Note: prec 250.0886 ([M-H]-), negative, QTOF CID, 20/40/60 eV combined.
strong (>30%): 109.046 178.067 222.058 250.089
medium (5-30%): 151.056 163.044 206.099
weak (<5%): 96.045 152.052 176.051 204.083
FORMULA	C13H14FNO3
SMILES	c1(C)cc(C(=O)NC2(C(=O)O)CCC2)ccc1F
NAME	1-(4-fluoro-3-methylbenzamido)cyclobutane-1-carboxylic acid
